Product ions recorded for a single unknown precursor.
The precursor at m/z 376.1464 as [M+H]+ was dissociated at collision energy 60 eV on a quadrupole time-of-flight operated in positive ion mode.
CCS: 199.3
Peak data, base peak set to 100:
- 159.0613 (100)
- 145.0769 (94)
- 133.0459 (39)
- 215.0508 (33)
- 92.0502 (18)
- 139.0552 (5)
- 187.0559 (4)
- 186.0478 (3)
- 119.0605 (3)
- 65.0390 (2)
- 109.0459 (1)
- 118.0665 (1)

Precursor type [M+H]+; M(neutral) = 376.1464 - 1.0073 = 375.1391 Da.
Within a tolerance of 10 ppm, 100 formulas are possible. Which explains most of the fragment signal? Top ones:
C15H18FN9S +0.4 ppm, 100%
C19H19F2N3O3 -0.9 ppm, 100%
C22H18FN3O2 +2.2 ppm, 100%
C12H16F3N9O2 +3.2 ppm, 100%
C14H17N9O4 -3.3 ppm, 100%
Product-ion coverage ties C22H18FN3O2 with C14H17N9O4; formula assigned as C22H18FN3O2 (+2.2 ppm, RDBE 15).
Proposed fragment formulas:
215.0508 C13H8FO2+, loss of C9H11N3
187.0559 C12H8FO+, loss of C10H11N3O
159.0613 C11H8F+, loss of C11H11N3O2
Taken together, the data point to O=C(NCCc1nc2ccccc2[nH]1)c1ccc(Oc2ccc(F)cc2)cc1 (C22H18FN3O2).
